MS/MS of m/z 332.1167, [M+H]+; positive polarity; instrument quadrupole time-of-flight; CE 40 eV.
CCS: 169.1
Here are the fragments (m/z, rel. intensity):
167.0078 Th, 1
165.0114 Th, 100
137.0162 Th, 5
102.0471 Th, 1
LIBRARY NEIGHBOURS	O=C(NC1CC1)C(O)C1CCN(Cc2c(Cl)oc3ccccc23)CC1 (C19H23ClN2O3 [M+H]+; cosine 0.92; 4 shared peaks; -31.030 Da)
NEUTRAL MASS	331.1088
FORMULA	C17H18ClN3O2
SMILES	COC1CC(c2ncc[nH]2)N(Cc2c(Cl)oc3ccccc23)C1
